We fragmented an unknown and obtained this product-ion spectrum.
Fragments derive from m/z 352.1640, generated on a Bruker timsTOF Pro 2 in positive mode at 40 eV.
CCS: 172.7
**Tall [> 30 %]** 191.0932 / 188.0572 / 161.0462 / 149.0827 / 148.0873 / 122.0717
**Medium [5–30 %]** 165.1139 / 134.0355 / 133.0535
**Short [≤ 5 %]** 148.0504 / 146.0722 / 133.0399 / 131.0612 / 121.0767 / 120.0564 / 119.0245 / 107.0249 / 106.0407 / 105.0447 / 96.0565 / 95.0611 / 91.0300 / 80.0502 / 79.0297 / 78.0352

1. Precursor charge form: [M+H]+
2. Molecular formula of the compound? C16H17N9O
3. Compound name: 4-(pyrimidin-2-yl)-N-[2-(1H-1,2,4-triazol-1-yl)pyridin-3-yl]piperazine-1-carboxamide
4. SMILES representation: O=C(Nc1cccnc1-n1cncn1)N1CCN(c2ncccn2)CC1
